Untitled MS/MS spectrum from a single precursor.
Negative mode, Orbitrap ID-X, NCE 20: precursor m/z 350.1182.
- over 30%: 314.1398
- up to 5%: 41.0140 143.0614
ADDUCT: [M+Cl]-
FRAGMENTS: 314.1398 C19H16N5-; 41.0140 CHN2-
NEUTRAL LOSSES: ClH (hydrogen chloride) to 314.1398
FORMULA: C19H17N5
SMILES: CC(N=C(NC#N)Nc1cccc2ncccc12)c1ccccc1
